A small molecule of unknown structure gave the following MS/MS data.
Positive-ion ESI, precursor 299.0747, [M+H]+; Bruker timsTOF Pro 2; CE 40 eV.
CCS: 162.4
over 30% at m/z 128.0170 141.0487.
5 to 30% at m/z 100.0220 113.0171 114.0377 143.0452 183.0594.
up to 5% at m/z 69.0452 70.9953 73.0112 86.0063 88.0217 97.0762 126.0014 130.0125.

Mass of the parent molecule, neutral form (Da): 298.0671. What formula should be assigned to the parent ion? C10H15N6OS2+. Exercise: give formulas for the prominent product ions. 141.0487 C6H9N2S+; 113.0171 C4H5N2S+; 100.0220 C4H6NS+. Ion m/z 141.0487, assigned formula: C6H9N2S+. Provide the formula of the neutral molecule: C10H14N6OS2. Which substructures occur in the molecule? amide; aniline nitrogen; thioether; thiazole. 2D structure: O=C(C)N(CC)c1nc(CSc2nnc(N)[nH]2)cs1.
